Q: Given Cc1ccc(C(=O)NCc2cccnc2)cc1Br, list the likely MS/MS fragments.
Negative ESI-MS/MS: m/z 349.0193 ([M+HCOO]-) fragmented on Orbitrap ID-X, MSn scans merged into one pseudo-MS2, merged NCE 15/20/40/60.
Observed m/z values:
mz,intensity
44.9976,14
78.9187,100
133.0408,3
303.0138,40
